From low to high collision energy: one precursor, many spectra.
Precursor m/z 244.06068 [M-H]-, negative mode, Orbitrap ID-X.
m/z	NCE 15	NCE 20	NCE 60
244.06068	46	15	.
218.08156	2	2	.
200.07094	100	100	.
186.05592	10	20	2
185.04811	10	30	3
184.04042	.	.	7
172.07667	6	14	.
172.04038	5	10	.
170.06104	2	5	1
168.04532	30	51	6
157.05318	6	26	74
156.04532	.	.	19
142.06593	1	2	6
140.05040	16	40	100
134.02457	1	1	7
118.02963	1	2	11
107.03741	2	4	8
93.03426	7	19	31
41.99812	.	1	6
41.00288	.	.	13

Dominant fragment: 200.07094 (C12H10NO2-) at low energy, 140.05040 (C10H6N-) at high energy.
1. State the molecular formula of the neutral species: C13H11NO4
2. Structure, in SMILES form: COc1ccccc1-n1cc(C(=O)O)ccc1=O
